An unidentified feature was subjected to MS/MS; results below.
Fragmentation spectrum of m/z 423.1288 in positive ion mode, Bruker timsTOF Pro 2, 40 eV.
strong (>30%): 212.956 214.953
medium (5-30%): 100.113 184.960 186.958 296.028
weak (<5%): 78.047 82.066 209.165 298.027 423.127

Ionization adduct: [M+H]+
Identify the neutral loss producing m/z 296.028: C7H13NO
Identify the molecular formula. C20H27BrN2O3
What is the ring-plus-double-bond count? 8
Elucidated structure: COc1ccc(Br)c(C(=O)N2CCC(C(=O)N3CCCCCC3)CC2)c1
